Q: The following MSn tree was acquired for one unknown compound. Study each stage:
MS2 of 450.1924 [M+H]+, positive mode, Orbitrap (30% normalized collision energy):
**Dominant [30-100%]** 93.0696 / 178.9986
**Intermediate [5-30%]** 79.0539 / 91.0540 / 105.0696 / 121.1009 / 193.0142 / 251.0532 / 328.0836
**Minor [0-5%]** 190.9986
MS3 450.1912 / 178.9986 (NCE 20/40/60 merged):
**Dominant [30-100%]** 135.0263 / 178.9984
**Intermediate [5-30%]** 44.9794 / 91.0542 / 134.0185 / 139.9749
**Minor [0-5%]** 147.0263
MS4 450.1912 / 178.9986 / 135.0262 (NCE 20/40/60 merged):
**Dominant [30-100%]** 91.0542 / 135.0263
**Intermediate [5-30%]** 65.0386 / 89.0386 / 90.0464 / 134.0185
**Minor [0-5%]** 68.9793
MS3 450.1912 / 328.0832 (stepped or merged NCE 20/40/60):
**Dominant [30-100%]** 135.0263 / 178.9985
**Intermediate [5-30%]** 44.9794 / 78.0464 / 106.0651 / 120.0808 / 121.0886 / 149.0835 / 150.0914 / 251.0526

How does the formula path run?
C27H32NOS2+, minus C18H25NO gives C9H7S2+, minus CS gives C8H7S+
C27H32NOS2+, minus C9H14 gives C18H18NOS2+
Write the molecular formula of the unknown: C27H31NOS2
Which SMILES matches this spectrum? CCN(CC=CC#CC(C)(C)C)Cc1cccc(OCc2cc(-c3ccsc3)cs2)c1
